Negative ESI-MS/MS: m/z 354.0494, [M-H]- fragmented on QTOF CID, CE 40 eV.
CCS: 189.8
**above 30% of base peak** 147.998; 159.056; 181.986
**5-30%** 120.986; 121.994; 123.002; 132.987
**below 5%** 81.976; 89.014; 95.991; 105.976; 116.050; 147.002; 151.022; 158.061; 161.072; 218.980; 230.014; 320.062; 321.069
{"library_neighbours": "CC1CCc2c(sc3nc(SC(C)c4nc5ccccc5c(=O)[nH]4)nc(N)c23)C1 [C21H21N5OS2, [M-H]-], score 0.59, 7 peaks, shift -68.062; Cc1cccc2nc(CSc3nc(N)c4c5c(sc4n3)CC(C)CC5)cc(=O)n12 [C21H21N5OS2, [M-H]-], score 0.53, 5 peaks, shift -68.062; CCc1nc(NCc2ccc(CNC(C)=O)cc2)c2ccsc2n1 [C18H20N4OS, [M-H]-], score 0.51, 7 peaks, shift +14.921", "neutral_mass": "355.0562", "candidate_formulas": "C10H18ClF3NO5P (+1.0 ppm), C16H13N5OS2 (+1.5 ppm), C13H14FN5O2S2 (-1.7 ppm), C13H9ClF3N7 (+1.9 ppm), C16H13F3NO3P (-5.2 ppm); 122 CHNOPSFCl formulas within 10 ppm", "formula": "C16H13N5OS2", "precursor_ion": "C16H12N5OS2-", "smiles": "Cc1cccc(-c2nc(CSc3nc(N)c4ccsc4n3)no2)c1"}
